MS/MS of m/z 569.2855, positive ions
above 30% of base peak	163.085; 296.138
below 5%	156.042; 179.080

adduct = [2M+Na]+
formula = C15H19N3O2
smiles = CCC(CC)C(=O)Nc1nonc1-c1ccc(C)cc1
name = 2-ethyl-N-[4-(4-methylphenyl)-1,2,5-oxadiazol-3-yl]butanamide
instrument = Bruker timsTOF Pro 2
collision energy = 40 eV
ccs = 249.9
